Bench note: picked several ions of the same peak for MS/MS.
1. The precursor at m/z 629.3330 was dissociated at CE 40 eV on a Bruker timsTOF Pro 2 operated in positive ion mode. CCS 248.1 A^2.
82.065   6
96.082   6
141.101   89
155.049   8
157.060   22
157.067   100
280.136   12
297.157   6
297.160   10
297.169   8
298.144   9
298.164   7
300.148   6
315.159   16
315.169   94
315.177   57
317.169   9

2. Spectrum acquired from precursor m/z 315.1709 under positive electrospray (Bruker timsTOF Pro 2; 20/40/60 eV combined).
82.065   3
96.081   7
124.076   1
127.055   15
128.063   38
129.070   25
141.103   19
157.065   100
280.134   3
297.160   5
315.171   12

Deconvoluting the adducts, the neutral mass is 314.1629 from 629.3330 as [2M+H]+, 314.1636 from 315.1709 as [M+H]+.
Formula	C18H22N2O3
Fragments	from the [M+H]+ precursor, 157.065 C11H9O+; 141.103 C7H13N2O+; 129.070 C10H9+; 128.063 C10H8+; 127.055 C10H7+
Smiles	NC(=O)CC1(O)CCCN(C(=O)c2ccc3c(c2)CCC=C3)C1
